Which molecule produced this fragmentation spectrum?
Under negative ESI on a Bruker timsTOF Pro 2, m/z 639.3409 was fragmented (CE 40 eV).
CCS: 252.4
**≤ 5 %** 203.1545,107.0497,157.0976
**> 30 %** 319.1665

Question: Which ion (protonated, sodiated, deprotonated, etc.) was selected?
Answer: [2M-H]-
Question: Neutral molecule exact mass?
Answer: 320.1736
Question: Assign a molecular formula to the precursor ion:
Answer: C34H47N4O8-
Question: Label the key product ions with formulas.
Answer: 319.1665 C17H23N2O4-
Question: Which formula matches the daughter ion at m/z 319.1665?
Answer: C17H23N2O4-
Question: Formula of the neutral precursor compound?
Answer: C17H24N2O4
Question: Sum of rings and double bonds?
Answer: 7
Question: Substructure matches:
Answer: carboxylic acid; amide; tertiary amine; benzene ring; piperazine
Question: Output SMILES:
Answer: Cc1ccccc1OC(C)C(=O)N1CCN(C(C)C(=O)O)CC1
